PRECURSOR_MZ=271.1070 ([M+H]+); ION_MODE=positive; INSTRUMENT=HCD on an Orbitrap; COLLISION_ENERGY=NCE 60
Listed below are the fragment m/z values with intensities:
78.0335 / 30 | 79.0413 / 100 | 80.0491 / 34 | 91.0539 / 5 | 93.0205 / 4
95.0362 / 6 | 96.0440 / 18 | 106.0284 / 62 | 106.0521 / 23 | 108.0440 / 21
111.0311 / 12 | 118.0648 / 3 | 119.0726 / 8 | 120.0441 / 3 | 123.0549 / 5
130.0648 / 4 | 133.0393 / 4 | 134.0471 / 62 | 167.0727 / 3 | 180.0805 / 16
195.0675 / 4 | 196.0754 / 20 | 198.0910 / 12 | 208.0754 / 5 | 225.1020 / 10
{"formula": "C15H14N2O3", "smiles": "c1cncc(C(=O)NC(Cc2ccccc2)C(=O)O)c1", "name": "3-phenyl-2-[(pyridin-3-yl)formamido]propanoic acid"}
